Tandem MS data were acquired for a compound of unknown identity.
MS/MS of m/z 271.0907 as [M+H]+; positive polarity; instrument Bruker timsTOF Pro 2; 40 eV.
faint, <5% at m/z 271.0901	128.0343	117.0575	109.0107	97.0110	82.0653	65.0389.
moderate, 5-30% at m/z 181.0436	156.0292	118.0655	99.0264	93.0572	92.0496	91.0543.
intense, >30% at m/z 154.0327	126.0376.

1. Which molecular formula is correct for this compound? C15H14N2OS
2. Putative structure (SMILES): Cc1ccccc1Oc1ncnc2sc(C)c(C)c12
